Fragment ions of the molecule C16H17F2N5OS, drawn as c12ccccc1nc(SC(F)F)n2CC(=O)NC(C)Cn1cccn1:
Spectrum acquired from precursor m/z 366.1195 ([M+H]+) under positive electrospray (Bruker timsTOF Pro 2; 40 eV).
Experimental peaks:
BIG PEAKS (above 30% of base peak): 109.0765, 131.0608, 163.0329, 191.0279 | MID-SIZE PEAKS (5-30%): 81.0451, 100.0220, 126.1026, 146.0717, 174.0669, 186.1032, 190.0202, 190.0438, 241.0248, 248.0857, 258.0701, 282.1352
CCS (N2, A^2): 181.5
